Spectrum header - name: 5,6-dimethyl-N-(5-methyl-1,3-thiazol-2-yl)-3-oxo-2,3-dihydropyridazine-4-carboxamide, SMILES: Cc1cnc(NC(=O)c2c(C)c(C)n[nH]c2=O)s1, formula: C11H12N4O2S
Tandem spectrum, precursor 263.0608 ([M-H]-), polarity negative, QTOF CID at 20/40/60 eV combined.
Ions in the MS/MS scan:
263.061|1.00 "C11H11N4O2S-",123.057|0.79 "C6H7N2O-",113.018|0.51 "C4H5N2S-",149.035|0.09 "C7H5N2O2-",229.072|0.05,97.994|0.03 "C3H2N2S-",112.010|0.02 "C4H4N2S-"
Ion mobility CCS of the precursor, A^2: 157.6
